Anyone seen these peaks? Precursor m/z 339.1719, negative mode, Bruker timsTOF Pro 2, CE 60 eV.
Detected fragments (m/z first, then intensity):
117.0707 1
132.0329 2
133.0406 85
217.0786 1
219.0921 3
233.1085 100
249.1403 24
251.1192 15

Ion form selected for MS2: [M-H]-. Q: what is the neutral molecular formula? C20H24N2O3. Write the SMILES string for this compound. c1cc(C(C)(C)C)ccc1C(=O)Nc1ccccc1NC(=O)COC. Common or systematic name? 4-tert-butyl-N-[2-(2-methoxyacetamido)phenyl]benzamide.
